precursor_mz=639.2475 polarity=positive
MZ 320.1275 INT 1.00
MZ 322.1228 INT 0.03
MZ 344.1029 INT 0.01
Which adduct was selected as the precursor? [2M+H]+. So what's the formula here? C15H18ClN5O. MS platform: Bruker timsTOF Pro 2. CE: 20 eV. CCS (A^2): 239.4.
